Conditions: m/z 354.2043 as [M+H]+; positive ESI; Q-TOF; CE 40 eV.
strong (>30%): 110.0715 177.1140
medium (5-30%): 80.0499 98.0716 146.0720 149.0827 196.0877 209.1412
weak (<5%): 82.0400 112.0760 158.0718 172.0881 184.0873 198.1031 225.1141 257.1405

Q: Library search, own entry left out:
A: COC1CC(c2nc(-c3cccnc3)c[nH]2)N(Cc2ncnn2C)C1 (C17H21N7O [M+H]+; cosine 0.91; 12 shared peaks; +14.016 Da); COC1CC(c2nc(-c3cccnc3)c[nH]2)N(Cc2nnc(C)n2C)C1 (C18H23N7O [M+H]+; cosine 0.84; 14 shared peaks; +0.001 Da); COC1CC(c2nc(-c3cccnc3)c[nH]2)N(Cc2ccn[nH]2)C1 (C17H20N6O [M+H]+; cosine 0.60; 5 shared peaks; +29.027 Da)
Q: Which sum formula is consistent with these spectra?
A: C18H23N7O
Q: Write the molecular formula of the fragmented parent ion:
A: C18H24N7O+
Q: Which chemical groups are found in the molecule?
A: methoxy; tertiary amine; pyridine; pyrrolidine; imidazole
Q: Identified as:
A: 3-{2-[(2S,4R)-1-[(1-ethyl-1H-1,2,4-triazol-5-yl)methyl]-4-methoxypyrrolidin-2-yl]-1H-imidazol-4-yl}pyridine
Q: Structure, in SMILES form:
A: CCn1ncnc1CN1CC(OC)CC1c1nc(-c2cccnc2)c[nH]1
